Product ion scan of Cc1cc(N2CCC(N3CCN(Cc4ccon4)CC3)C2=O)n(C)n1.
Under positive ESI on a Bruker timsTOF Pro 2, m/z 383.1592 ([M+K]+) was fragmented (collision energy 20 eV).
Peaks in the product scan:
302.1462; 18
302.1326; 13
276.1831; 100
248.1891; 12
185.1768; 9
